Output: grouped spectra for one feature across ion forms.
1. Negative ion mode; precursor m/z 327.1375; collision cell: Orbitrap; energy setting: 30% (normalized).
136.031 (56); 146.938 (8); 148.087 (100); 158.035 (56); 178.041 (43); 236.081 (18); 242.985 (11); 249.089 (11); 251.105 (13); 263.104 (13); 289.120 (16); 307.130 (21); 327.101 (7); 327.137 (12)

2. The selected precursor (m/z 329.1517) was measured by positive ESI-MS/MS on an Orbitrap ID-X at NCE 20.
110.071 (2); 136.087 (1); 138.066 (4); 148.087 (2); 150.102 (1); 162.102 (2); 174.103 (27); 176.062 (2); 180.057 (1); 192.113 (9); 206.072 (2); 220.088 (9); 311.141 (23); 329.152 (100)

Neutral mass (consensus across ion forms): 328.1448 from 327.1375 as [M-H]-; 328.1444 from 329.1517 as [M+H]+
Q: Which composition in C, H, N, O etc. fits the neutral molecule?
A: C16H17FN6O
Q: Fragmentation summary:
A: from the [M-H]- precursor, 307.130 C16H15N6O-, 289.120 C16H13N6-, 158.035 C8H4N3O-, 148.087 C8H10N3-, 136.031 C6H3FN3-
Q: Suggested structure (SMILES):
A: N#Cc1cnc(NCC2CCC(c3nc(C4CC4)n[nH]3)O2)c(F)c1
